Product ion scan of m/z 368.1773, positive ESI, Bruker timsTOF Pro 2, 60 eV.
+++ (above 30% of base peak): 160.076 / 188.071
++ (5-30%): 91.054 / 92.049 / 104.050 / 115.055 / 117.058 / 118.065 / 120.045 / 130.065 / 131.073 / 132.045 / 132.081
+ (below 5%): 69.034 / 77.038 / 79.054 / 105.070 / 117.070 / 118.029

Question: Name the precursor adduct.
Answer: [M+H]+
Question: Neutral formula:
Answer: C21H22FN3O2
Question: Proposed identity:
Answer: 1-{4-[4-(2-fluorophenyl)piperazine-1-carbonyl]phenyl}pyrrolidin-2-one
Question: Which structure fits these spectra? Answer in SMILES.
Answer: O=C(c1ccc(N2CCCC2=O)cc1)N1CCN(c2ccccc2F)CC1
